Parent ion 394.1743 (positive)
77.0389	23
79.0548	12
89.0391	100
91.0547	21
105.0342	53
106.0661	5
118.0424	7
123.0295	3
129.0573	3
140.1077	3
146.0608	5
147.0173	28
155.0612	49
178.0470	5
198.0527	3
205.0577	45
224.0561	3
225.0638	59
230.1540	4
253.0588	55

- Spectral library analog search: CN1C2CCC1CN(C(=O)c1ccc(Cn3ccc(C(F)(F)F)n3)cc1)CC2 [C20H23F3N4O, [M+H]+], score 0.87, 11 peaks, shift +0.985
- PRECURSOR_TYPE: [M+H]+
- Monoisotopic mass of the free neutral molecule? 393.1664
- Which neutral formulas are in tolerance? C20H22F3N3O2 (+1.6 ppm), C17H31NO5S2 (+6.8 ppm), C19H30ClF2NOS (-8.8 ppm); 99 CHNOPSFCl formulas within 10 ppm
- What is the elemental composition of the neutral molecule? C20H22F3N3O2
- Which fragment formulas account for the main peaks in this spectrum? 253.0588 C12H8F3N2O+, 225.0638 C11H8F3N2+, 89.0391 C7H5+
- m/z 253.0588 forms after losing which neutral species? C8H15NO
- Are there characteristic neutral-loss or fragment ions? 91.0547 = benzyl/tropylium; 77.0389 = phenyl
- Structure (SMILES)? O=C(c1ccc(Cn2ccc(C(F)(F)F)n2)cc1)N1CCC2(CO)CCCC12
- Instrument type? Bruker timsTOF Pro 2
- Collision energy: 60 eV
- CCS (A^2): 197.6
